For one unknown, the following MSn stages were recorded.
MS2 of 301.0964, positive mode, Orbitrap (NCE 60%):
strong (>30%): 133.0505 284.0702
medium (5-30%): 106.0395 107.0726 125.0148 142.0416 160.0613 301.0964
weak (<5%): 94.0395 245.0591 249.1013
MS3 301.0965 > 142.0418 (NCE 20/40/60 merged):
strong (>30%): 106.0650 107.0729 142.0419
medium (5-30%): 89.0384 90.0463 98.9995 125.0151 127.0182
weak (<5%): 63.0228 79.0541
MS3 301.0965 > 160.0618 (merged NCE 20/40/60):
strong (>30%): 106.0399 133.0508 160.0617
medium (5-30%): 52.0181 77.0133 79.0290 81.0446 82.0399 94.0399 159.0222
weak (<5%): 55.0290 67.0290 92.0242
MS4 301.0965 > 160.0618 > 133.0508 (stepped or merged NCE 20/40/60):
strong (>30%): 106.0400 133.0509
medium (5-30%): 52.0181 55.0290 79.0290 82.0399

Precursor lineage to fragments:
C14H14ClN6+ -(C7H5N5)-> C7H9ClN+
C14H14ClN6+ -(C7H8ClN)-> C7H6N5+ -(CHN)-> C6H5N4+
adduct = [M+H]+
formula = C14H13ClN6
smiles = c1cnc2nc(NC)nc(Nc3ccc(C)c(Cl)c3)c2n1
